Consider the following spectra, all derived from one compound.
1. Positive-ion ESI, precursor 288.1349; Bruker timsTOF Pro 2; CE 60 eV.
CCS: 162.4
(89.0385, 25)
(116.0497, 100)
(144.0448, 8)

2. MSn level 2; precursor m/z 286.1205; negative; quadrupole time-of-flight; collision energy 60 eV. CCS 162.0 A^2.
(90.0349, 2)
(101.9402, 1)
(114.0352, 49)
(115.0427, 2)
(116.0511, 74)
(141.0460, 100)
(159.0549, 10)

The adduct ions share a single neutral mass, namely 287.1276 from 288.1349 as [M+H]+; 287.1278 from 286.1205 as [M-H]-.
{"formula": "C15H17N3O3", "fragments": "from the [M+H]+ precursor, 144.0448 C9H6NO+; 116.0497 C8H6N+", "smiles": "NC(=O)C1(O)CCN(C(=O)c2cccc3cc[nH]c23)CC1"}
